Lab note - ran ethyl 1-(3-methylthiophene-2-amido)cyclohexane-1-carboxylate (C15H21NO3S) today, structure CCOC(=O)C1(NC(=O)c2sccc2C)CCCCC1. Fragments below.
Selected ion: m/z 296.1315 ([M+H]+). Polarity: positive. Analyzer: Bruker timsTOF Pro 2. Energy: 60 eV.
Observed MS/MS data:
m/z	abundance	assignment
97.011	27	C5H5S+
125.006	100	C6H5OS+
127.003	6
